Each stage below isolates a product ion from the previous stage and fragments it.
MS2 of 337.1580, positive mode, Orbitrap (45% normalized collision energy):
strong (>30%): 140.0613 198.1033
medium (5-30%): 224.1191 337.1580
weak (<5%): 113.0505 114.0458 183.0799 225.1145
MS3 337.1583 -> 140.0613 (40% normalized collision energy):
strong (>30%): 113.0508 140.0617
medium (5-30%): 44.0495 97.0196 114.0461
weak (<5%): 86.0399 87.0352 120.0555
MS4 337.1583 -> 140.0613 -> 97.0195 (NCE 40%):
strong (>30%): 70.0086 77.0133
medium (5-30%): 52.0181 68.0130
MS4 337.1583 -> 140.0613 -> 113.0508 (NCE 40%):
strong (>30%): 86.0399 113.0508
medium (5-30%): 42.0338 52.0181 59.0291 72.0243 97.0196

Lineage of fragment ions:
C15H19F2N6O+ -(C9H12FN3O)-> C6H7FN3+ -(C2H5N)-> C4H2FN2+
C15H19F2N6O+ -(C9H12FN3O)-> C6H7FN3+ -(CHN)-> C5H6FN2+
Give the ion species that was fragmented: [M+H]+. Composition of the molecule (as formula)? C15H18F2N6O. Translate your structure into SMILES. CC(C)c1nc(N2CCN(c3ncncc3F)CC2)[nH]c(=O)c1F.
